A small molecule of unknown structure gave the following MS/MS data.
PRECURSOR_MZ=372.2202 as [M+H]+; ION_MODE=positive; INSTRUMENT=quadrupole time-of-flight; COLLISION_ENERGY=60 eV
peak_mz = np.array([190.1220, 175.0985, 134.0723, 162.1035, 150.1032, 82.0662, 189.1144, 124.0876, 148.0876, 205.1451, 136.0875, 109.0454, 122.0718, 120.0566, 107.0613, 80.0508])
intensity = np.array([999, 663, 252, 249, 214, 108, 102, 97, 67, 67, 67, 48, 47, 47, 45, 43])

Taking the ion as [M+H]+, the neutral mass is 372.2202 - 1.0073 = 371.2129 Da.
Mass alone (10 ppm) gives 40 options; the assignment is C20H26FN5O, error +2.1 ppm, RDBE 10.
Subformula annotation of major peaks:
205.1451 C11H17N4+, loss of C9H10FNO
136.0875 C7H10N3+, loss of C13H17FN2O
122.0718 C6H8N3+, loss of C14H19FN2O
109.0454 C7H6F+, loss of C13H21N5O; fluorobenzyl
82.0662 C5H8N+, loss of C15H19FN4O
Substructures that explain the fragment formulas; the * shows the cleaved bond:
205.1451 *CN1CCN(c2cc(C3CC3)n[nH]2)CC1
122.0718 *N(*)c1cc(C2CC2)n[nH]1
109.0454 *Cc1ccccc1F
Pretty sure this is CN(Cc1ccccc1F)C(=O)CN1CCN(c2cc(C3CC3)n[nH]2)CC1 - formula checks out as C20H26FN5O.
